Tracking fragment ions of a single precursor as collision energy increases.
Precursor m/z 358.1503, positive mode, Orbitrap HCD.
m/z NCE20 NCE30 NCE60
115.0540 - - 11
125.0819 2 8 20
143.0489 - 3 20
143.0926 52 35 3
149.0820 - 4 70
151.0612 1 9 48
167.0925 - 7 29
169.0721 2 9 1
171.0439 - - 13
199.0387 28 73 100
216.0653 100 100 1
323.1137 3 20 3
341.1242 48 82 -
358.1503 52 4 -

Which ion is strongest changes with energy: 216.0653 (C12H10NO3+) at the low end, 199.0387 (C12H7O3+) at the high end.
{"adduct": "[M+H]+", "fragments": "341.1242 C17H17N4O4+, 323.1137 C17H15N4O3+, 216.0653 C12H10NO3+, 199.0387 C12H7O3+, 171.0439 C11H7O2+, 151.0612 C6H7N4O+, 149.0820 C7H9N4+, 143.0926 C5H11N4O+", "formula": "C17H19N5O4", "smiles": "CC1=C(C(N)=O)C(c2ccc3c(c2)OCO3)n2nc(CCCO)nc2N1"}
